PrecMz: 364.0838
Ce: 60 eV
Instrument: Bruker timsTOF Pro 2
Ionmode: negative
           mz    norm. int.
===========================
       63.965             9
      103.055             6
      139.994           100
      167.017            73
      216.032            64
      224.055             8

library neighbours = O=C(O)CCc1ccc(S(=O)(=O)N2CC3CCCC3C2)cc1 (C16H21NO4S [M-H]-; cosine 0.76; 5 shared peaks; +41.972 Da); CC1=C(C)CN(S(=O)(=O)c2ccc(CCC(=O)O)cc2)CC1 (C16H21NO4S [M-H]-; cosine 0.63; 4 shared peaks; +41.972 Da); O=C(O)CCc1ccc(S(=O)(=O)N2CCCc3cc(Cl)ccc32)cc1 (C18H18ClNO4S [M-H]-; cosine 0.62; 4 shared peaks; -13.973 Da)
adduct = [M-H]-
formula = C15H18F3NO4S
fragments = 216.032 C6H9F3NO2S-, 167.017 C8H7O2S-, 139.994 C6H4O2S-
groups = carboxylic acid, sulfonamide, benzene ring, piperidine, trifluoromethyl
smiles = N1(S(=O)(=O)c2ccc(CCC(=O)O)cc2)CCCC(C(F)(F)F)C1
